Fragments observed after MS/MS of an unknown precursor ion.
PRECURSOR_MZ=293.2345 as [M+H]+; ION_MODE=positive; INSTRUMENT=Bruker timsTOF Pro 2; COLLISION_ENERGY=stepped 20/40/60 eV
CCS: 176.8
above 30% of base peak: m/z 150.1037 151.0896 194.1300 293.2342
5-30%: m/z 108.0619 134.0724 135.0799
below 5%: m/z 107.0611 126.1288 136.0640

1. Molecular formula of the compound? C16H28N4O
2. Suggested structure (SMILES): C1CCN(CCNC(=O)c2cc(C(C)C)n(C)n2)C(C)C1
